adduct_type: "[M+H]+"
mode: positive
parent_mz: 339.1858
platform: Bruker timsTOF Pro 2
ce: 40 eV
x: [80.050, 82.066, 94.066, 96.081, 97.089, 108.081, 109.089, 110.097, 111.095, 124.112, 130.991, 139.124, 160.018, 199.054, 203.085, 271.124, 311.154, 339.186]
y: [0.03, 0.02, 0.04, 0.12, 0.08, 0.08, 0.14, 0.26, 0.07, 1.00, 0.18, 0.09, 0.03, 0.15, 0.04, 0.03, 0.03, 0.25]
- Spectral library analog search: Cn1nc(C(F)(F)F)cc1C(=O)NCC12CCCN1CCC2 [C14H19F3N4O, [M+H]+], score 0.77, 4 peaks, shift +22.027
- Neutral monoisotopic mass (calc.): 338.1776
- Deduce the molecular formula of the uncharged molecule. C16H26N4O2S
- Structure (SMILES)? CN1CCCC12CCN(S(=O)(=O)c1cnn(C3CCCC3)c1)C2
